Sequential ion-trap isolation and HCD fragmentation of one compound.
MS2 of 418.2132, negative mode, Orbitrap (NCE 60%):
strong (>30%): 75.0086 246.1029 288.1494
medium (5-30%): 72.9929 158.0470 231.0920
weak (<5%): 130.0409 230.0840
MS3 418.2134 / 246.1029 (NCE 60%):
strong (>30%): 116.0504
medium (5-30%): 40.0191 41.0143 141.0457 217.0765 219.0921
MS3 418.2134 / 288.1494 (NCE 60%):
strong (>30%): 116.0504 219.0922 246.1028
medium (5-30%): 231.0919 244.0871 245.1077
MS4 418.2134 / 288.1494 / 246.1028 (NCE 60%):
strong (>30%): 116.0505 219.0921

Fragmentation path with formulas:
C25H28N3O3-, minus C9H16O3 gives C16H12N3-
C25H28N3O3-, minus C6H10O3 gives C19H18N3-, minus C3H6 gives C16H12N3-
Adduct	[M-H]-
Formula	C25H29N3O3
Class	Organic nitrogen compounds > Organonitrogen compounds > Amines
Smiles	CC(C)N(CCCCOCC(=O)O)c1cnc(-c2ccccc2)c(-c2ccccc2)n1
